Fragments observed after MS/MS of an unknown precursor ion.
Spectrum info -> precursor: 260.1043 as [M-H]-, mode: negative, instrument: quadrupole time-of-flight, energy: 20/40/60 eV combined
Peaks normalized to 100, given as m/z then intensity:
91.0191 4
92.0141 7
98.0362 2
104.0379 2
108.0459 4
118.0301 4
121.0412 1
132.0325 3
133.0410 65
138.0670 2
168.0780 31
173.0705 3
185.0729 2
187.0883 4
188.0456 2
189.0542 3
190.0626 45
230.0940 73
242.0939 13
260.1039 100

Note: [M-H]- assumed; M = 260.1043 + 1.0073 = 261.1116 Da.
Tolerance 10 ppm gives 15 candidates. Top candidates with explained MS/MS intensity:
C13H15N3O3 +0.9 ppm, 99%
C8H18F3N3OS -2.6 ppm, 61%
C9H19F3NO2P +3.9 ppm, 90%
C8H16ClN7O +4.2 ppm, 71%
C7H16N7O2P +4.9 ppm, 99%
Equal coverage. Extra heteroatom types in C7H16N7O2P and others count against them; C13H15N3O3 stands (+0.9 ppm, RDBE 8).
Fragment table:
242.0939 C13H12N3O2-, loss of water (H2O)
230.0940 C12H12N3O2-, loss of formaldehyde (CH2O)
190.0626 C9H8N3O2-, loss of C4H6O
168.0780 C7H10N3O2-, loss of C6H4O
133.0410 C7H5N2O-, loss of C6H9NO2
Cleavage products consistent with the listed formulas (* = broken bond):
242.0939 *c1cccc(-c2noc(CNC3CCOC3)n2)c1
190.0626 *NCc1nc(-c2cccc(O)c2)no1
168.0780 *c1noc(CNC2CCOC2)n1
Candidate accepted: Oc1cccc(-c2noc(CNC3CCOC3)n2)c1, C13H15N3O3.
